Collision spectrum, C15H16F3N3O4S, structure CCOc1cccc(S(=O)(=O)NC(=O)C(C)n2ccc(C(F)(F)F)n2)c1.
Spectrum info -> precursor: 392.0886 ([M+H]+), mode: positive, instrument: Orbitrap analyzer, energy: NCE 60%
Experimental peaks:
strong (>30%): 65.038 [C5H5+] 91.054 [C7H7+] 95.049 [C6H7O+] 139.075 143.041 [C6H5F2N2+] 163.047 [C6H6F3N2+]
medium (5-30%): 53.038 77.038 [C6H5+] 92.025 93.033 [C6H5O+] 93.070 [C7H9+] 103.054 [C8H7+] 105.044 [C6H5N2+] 111.044 117.026 [C4H3F2N2+] 121.065 [C8H9O+] 123.035 [C6H4FN2+] 149.071 161.052
